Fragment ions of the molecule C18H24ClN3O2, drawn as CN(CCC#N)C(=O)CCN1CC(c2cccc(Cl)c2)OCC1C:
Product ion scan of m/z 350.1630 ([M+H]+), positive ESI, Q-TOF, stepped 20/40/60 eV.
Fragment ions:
small peaks: [142.0779	117.0578	144.0811]
mid-size peaks: [139.0313	103.0546	166.0422	125.0156	130.0660	131.0733]
big peaks: [224.0839	350.1633	194.0735]
CCS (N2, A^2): 184.0
